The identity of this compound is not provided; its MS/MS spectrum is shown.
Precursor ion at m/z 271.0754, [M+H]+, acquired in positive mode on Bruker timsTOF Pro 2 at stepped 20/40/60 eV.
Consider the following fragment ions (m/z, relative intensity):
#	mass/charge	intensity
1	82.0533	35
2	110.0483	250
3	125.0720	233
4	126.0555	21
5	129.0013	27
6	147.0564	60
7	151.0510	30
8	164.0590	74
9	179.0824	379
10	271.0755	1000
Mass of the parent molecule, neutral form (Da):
270.0674
Precursor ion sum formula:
C11H15N2O4S+
What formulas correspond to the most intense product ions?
179.0824 C9H11N2O2+; 164.0590 C8H8N2O2+; 147.0564 C8H7N2O+; 125.0720 C6H9N2O+; 110.0483 C5H6N2O+
The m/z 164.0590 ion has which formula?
C8H8N2O2+
What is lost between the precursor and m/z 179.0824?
C2H4O2S
Write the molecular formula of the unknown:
C11H14N2O4S
How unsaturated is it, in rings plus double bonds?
6
Which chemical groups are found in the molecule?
amide, methoxy, pyridine
What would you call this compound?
N-(6-methoxypyridin-3-yl)-1,1-dioxo-1lambda6-thiolane-3-carboxamide
Predicted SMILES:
COc1ccc(NC(=O)C2CCS(=O)(=O)C2)cn1
